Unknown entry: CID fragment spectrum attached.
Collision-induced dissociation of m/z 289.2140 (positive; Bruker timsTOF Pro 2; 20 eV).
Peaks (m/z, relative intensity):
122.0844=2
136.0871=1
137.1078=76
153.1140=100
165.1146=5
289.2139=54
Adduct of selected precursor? [M+H]+. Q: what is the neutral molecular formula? C15H24N6. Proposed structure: Cc1nc2n(n1)CC(NCc1c[nH]nc1C(C)(C)C)CC2.
